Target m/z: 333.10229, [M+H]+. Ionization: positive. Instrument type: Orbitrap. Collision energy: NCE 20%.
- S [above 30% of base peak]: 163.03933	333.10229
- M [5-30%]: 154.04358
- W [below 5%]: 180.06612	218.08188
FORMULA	C15H16N4O3S
SMILES	Cc1nnc(N2CC(NC(=O)c3cccc4c3OCCO4)C2)s1
